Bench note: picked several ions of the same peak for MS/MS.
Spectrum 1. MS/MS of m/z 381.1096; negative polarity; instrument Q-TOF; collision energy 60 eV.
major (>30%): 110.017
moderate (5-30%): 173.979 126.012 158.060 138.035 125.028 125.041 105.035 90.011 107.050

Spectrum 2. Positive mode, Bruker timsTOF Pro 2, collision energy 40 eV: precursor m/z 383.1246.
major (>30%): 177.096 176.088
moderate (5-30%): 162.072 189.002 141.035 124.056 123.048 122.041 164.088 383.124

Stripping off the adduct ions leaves 382.1169 from 381.1096 as [M-H]-, 382.1173 from 383.1246 as [M+H]+.
- Provide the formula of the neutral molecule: C18H20F2N2O3S
- Can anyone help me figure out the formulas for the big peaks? from the [M+H]+ precursor, 189.002 C7H6FO3S+, 124.056 C7H7FN+
- Resolved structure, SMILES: COc1ccc(S(=O)(=O)NCC2CCN(c3ccc(F)cc3)C2)c(F)c1
- What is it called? 2-fluoro-N-{[1-(4-fluorophenyl)pyrrolidin-3-yl]methyl}-4-methoxybenzene-1-sulfonamide
